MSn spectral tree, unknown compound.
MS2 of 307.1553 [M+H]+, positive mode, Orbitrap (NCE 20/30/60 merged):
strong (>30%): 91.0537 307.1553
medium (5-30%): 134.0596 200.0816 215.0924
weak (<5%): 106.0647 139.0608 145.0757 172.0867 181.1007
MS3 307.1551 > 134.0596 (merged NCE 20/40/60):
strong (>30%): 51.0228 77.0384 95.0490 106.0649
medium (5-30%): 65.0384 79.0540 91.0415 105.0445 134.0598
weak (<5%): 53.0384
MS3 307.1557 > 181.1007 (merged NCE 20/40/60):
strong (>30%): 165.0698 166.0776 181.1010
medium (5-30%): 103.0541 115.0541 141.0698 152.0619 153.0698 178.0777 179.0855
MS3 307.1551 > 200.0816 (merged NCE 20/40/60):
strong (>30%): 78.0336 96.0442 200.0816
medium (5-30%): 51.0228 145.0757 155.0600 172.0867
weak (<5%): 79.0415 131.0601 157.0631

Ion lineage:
C18H19N4O+ -(C4H6N4O)-> C14H13+
C18H19N4O+ -(C7H9N)-> C11H10N3O+
{"formula": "C18H18N4O", "smiles": "Nc1cc(=O)nc(N(Cc2ccccc2)Cc2ccccc2)[nH]1"}
